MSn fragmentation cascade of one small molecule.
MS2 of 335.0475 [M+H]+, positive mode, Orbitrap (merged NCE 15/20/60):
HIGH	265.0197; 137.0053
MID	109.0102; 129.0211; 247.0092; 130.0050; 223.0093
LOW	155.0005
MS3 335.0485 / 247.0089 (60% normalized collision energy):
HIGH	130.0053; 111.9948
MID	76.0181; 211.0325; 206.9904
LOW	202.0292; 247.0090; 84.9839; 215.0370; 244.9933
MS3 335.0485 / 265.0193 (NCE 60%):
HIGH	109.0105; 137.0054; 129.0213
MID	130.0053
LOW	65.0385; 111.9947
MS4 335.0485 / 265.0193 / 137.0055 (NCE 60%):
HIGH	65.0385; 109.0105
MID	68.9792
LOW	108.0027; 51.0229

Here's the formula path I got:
C13H12ClN6OS+, minus CH4N4O gives C12H8ClN2S+
C13H12ClN6OS+, minus CH2N4 gives C12H10ClN2OS+, minus C5H5ClN2 gives C7H5OS+
formula	C13H11ClN6OS
smiles	O=C(CC(c1ccsc1)n1cnnn1)Nc1ccc(Cl)cn1
